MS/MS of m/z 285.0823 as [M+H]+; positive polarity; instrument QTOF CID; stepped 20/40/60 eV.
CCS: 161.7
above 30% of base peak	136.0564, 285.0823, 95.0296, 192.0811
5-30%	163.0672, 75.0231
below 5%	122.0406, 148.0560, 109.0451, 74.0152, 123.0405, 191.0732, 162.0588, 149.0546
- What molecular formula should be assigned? C11H13FN4O2S
- Annotated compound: N-[1-(4-fluorophenyl)-5-methyl-1H-1,2,3-triazol-4-yl]ethane-1-sulfonamide
- Structure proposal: CCS(=O)(=O)Nc1nnn(-c2ccc(F)cc2)c1C
